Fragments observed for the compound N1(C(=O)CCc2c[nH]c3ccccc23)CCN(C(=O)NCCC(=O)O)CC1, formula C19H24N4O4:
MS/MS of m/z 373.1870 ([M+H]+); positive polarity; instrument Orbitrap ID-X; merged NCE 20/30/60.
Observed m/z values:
m/z, Height, Ion
44.0493, 3, C2H6N+
55.0176, 3, C3H3O+
87.0915, 100, C4H11N2+
113.0708, 4, C5H9N2O+
130.0651, 81, C9H8N+
158.0600, 24, 
172.0757, 9, C11H10NO+
184.0759, 4, C12H10NO+
184.1081, 11, C8H14N3O2+
202.1187, 9, C8H16N3O3+
242.1287, 5, C14H16N3O+
258.1599, 35, C15H20N3O+
284.1395, 7, C16H18N3O2+
355.1765, 6, C19H23N4O3+
373.1870, 10, C19H25N4O4+
